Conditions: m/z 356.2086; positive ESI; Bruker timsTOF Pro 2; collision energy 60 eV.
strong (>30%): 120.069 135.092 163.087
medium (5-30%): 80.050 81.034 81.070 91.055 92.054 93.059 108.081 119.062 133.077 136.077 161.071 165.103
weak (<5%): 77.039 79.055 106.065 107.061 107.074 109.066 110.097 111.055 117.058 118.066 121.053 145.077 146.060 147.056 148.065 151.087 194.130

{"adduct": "[M+H]+", "neutral_mass": "355.2008", "precursor_ion": "C19H26N5O2+", "fragments": "163.087 C9H11N2O+, 136.077 C8H10NO+, 135.092 C8H11N2+, 120.069 C7H8N2+, 119.062 C7H7N2+, 108.081 C7H10N+, 91.055 C7H7+, 81.070 C6H9+", "formula": "C19H25N5O2", "groups": "amide, pyrrolidine, pyrimidine", "smiles": "CCc1ncnc(CC)c1C(=O)N1CC2CCCC2(c2nnc(C)o2)C1"}
